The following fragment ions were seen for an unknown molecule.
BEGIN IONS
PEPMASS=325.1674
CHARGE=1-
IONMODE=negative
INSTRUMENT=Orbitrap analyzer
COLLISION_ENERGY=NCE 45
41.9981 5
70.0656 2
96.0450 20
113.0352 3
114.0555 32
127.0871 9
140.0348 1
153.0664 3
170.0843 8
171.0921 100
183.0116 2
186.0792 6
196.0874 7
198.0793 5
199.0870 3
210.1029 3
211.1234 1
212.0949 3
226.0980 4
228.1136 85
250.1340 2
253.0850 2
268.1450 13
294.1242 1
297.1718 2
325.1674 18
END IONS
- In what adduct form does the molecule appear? [M-H]-
- Determine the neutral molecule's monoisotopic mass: 326.1743
- Identify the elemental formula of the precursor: C18H21N4O2-
- Fragment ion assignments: 268.1450 C16H18N3O-, 228.1136 C13H14N3O-, 196.0874 C12H10N3-, 186.0792 C11H10N2O-, 171.0921 C11H11N2-, 170.0843 C11H10N2-, 127.0871 C6H11N2O-, 96.0450 C5H6NO-
- Assignment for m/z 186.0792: C11H10N2O-
- Name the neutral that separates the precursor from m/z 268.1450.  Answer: C2H3NO
- What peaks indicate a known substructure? 41.9981 = cyanate
- Write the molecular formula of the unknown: C18H22N4O2
- RDBE: 10
- Predicted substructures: amide; lactam; benzene ring; piperazine; imidazole
- What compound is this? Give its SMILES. Cc1cccc(-c2nc(C(=O)N3CC(=O)N(C)C(C)C3)c(C)[nH]2)c1
